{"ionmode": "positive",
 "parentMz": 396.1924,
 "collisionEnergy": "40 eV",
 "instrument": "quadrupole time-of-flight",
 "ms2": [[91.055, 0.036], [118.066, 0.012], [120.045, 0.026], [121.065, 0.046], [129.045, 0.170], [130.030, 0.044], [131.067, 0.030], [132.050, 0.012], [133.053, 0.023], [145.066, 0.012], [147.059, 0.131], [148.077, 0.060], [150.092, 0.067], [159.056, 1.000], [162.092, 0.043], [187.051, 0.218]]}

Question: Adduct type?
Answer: [M+H]+
Question: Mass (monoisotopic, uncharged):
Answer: 395.1845
Question: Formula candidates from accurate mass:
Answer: C22H25N3O4 (+1.6 ppm), C12H23F2N9O4 (+2.6 ppm), C18H31ClFNO5 (-6.0 ppm), C15H30N3O7P (+7.6 ppm); 83 CHNOPSFCl formulas within 10 ppm
Question: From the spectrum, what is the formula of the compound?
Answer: C22H25N3O4
Question: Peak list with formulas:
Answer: 187.051 C10H7N2O2+; 162.092 C10H12NO+; 159.056 C9H7N2O+; 150.092 C9H12NO+; 148.077 C9H10NO+; 130.030 C8H4NO+; 129.045 C8H5N2+; 121.065 C8H9O+
Question: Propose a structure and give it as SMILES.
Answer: C(CNC(=O)Cn1cnc2ccccc2c1=O)(OC(C)C)c1ccccc1OC
